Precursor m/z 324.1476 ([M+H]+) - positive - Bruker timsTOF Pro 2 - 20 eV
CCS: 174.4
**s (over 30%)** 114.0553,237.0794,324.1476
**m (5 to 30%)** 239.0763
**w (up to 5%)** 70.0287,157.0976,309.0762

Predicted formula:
C16H22ClN3O2
Top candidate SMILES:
Cc1c(Cl)cccc1N1CCN(C(=O)N2CCOCC2)CC1
Substance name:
4-[4-(3-chloro-2-methylphenyl)piperazine-1-carbonyl]morpholine
